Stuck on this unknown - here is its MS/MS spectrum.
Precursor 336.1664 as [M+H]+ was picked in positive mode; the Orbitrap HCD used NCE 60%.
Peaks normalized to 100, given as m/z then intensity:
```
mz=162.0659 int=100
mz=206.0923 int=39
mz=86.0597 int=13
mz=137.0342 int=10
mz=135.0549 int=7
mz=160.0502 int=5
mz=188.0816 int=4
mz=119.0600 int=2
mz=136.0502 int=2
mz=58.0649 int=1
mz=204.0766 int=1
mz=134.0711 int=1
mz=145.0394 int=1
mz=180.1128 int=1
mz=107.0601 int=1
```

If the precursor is [M+H]+, then M = 336.1664 - 1.0073 = 335.1591 Da.
A 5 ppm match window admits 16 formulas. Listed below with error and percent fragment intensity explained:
C13H23F2N5OS 0.0 ppm, 15%
C15H21N5O4 -0.7 ppm, 100%
C8H18F5N9 -4.2 ppm, 54%
Under C15H21N5O4, m/z 206.0923 reads as C10H12N3O2+; under C8H18F5N9 it has no valid formula.
Of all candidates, C15H21N5O4 explains the product ions best (-0.7 ppm, RDBE 8).
Breaking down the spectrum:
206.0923 C10H12N3O2+, loss of C5H10N2O2
162.0659 C8H8N3O+, loss of C7H14N2O3
137.0342 C6H5N2O2+, loss of C9H17N3O2
135.0549 C7H7N2O+, loss of C8H15N3O3
86.0597 C4H8NO+, loss of C11H14N4O3
Formula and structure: C15H21N5O4; NC(=O)C1CN(C(=O)Nc2ccc(N3CCOCC3)nc2)CCO1
